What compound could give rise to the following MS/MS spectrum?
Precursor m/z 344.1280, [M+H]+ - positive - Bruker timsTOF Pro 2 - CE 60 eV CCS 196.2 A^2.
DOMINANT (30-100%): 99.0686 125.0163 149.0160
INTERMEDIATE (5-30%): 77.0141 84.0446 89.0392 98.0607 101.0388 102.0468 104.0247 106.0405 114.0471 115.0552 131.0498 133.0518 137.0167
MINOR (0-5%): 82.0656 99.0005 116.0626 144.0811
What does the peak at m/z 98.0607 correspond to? C5H8NO+. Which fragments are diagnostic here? 125.0163 = chlorobenzyl. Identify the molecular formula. C17H18ClN5O. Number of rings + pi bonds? 11. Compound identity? 5-{[(4-chlorophenyl)(4-methylmorpholin-2-yl)methyl]amino}pyrazine-2-carbonitrile. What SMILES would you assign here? CN1CCOC(C(Nc2cnc(C#N)cn2)c2ccc(Cl)cc2)C1.
